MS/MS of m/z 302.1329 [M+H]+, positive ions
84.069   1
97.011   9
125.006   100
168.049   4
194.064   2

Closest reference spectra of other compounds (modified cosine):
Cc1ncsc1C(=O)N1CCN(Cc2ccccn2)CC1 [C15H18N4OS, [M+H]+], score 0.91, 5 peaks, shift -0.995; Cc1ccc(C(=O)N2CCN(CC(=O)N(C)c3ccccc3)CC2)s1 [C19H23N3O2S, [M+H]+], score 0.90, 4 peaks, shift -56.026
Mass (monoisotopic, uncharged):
301.1249
What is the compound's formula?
C16H19N3OS
Tentative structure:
Cc1cc(C(=O)N2CCN(Cc3ccccn3)CC2)cs1
Instrument:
Bruker timsTOF Pro 2
Collision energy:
40 eV
Collision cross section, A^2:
173.9
